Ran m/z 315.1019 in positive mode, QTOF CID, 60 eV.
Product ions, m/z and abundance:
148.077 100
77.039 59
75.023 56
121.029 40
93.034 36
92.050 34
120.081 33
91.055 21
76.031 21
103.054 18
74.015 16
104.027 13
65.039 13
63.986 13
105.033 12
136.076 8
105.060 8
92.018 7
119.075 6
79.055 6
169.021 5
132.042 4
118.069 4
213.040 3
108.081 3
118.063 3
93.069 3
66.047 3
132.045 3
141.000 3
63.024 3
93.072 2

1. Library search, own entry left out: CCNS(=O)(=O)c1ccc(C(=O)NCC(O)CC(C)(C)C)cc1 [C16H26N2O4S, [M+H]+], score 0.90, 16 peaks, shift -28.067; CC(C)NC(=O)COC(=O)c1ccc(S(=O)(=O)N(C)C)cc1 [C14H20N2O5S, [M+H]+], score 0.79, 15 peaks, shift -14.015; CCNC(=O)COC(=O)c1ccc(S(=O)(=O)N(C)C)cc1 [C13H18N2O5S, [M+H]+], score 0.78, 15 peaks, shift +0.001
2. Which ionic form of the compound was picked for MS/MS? [M+H]+
3. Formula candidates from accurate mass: C13H18N2O5S (+3.1 ppm), C16H15ClN4O (+3.8 ppm), C16H14F4O2 (+5.2 ppm), C14H19FN2OS2 (+7.5 ppm); 61 CHNOPSFCl formulas within 10 ppm
4. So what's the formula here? C13H18N2O5S
5. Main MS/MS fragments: 148.077 C9H10NO+; 120.081 C8H10N+; 92.050 C6H6N+; 77.039 C6H5+; 75.023 C6H3+
6. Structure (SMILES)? O=C(CCNC(=O)c1ccc(S(=O)(=O)NCC)cc1)OC
7. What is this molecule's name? methyl 3-{[4-(ethylsulfamoyl)phenyl]formamido}propanoate
